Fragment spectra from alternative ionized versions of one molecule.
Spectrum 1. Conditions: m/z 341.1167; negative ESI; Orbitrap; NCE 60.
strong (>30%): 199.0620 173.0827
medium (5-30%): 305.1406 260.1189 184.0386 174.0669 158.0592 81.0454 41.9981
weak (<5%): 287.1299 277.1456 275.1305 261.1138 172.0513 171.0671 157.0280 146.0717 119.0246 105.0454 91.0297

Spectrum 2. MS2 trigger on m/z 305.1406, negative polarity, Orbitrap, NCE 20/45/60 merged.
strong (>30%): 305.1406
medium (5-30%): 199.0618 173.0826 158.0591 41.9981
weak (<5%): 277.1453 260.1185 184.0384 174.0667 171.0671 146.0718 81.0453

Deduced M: 306.1473 from 341.1167 as [M+Cl]-, 306.1479 from 305.1406 as [M-H]-.
Formula: C18H18N4O
Fragments: from the [M-H]- precursor, 199.0618 C10H7N4O-; 173.0826 C9H9N4-; 158.0591 C8H6N4-; 81.0453 C4H5N2-; 41.9981 CNO-
Smiles: Cc1ccc(C)c(C(=O)Nc2ccc(-n3ccnc3C)nc2)c1
